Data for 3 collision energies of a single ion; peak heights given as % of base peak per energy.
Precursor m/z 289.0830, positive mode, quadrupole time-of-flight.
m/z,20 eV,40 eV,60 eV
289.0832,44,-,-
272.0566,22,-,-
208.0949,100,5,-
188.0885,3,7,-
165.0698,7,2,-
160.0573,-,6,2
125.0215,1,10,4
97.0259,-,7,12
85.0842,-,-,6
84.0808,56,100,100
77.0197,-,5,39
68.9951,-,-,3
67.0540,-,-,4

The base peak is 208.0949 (C9H13F3NO+) when the collision energy is low and 84.0808 (C5H10N+) when it is high.
Q: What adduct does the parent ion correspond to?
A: [M+H]+
Q: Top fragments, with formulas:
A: 272.0566 C9H13F3NO3S+; 208.0949 C9H13F3NO+; 125.0215 C4H4F3O+; 97.0259 C3H4F3+; 84.0808 C5H10N+; 77.0197 C3H3F2+
Q: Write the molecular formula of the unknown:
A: C9H15F3N2O3S
Q: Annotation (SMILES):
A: NS(=O)(=O)C1CCCN(C(=O)CCC(F)(F)F)C1
